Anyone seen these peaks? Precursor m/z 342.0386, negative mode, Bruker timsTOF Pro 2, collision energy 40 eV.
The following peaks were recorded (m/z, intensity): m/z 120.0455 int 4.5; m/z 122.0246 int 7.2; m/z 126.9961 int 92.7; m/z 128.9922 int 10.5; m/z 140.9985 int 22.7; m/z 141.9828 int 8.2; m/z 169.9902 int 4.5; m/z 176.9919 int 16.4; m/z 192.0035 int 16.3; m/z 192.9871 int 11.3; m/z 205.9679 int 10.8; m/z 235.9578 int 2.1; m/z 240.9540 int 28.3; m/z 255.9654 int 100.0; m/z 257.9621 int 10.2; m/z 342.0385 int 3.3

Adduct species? [M-H]-. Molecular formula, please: C12H16ClF2NO4S. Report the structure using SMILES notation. CCCC(O)CNS(=O)(=O)c1ccc(OC(F)F)c(Cl)c1.
